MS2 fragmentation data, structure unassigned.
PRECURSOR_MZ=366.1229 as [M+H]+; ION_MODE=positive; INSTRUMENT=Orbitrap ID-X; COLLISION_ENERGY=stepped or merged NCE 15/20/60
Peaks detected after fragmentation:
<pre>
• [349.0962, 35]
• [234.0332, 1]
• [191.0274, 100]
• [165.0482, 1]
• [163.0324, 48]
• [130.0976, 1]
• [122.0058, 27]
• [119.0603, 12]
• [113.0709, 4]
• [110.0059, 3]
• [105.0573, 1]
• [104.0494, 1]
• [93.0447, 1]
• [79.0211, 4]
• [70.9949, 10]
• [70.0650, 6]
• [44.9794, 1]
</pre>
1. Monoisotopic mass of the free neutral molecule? 365.1158
2. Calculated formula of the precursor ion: C15H20N5O4S+
3. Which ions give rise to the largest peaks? 349.0962 C15H17N4O4S+; 191.0274 C9H7N2OS+; 163.0324 C8H7N2S+; 113.0709 C5H9N2O+; 70.0650 C4H8N+
4. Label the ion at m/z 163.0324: C8H7N2S+
5. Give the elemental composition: C15H19N5O4S
6. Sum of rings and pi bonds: 9
7. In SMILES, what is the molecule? Cc1nc(-n2cccc2)sc1C(=O)NC(CCCNC(N)=O)C(=O)O
8. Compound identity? EiM08-09953
